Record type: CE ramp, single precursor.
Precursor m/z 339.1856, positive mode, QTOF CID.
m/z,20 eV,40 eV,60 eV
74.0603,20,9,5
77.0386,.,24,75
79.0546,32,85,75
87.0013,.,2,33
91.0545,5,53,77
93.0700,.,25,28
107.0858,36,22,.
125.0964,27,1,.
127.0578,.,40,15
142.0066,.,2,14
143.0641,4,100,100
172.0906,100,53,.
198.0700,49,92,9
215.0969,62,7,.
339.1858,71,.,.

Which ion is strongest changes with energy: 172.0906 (C7H14N3S+) at the low end, 143.0641 (C6H11N2S+) at the high end.
adduct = [M+H]+
fragments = 215.0969 C8H15N4OS+, 198.0700 C8H12N3OS+, 172.0906 C7H14N3S+, 143.0641 C6H11N2S+, 142.0066 C4H4N3OS+, 125.0964 C8H13O+, 107.0858 C8H11+, 93.0700 C7H9+
formula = C16H26N4O2S
smiles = CC(C)(C)c1nnc(CNC(=O)NC2CCOC(C3CC3)C2)s1
